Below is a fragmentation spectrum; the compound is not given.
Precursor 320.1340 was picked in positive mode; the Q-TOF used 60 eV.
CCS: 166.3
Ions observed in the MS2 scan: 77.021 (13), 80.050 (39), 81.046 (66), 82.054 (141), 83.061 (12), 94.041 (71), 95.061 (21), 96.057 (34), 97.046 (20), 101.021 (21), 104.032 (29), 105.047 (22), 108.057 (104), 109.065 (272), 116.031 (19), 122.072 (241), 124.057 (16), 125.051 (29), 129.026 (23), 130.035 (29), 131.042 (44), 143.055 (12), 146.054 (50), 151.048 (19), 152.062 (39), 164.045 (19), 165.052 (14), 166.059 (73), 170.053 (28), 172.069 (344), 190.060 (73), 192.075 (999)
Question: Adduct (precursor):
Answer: [M+H]+
Question: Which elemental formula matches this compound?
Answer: C12H16F3N5O2
Question: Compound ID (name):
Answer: 3-cyclopropyl-1-(2-{[1-(2,2,2-trifluoroethyl)-1H-pyrazol-3-yl]amino}propanoyl)urea
Question: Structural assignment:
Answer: CC(Nc1ccn(CC(F)(F)F)n1)C(=O)NC(=O)NC1CC1
